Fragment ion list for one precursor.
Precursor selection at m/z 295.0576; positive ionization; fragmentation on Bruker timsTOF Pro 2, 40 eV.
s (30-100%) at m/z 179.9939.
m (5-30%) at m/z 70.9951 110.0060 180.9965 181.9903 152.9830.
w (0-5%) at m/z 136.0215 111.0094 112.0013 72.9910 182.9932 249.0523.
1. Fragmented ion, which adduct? [M+H]+
2. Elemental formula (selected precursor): C13H15N2O2S2+
3. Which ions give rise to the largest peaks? 179.9939 C8H6NS2+; 110.0060 C5H4NS+
4. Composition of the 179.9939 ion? C8H6NS2+
5. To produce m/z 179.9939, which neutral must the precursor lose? C5H9NO2
6. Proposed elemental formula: C13H14N2O2S2
7. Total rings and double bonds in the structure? 8
8. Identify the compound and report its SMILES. O=C(O)C1CCCN1Cc1csc(-c2cccs2)n1
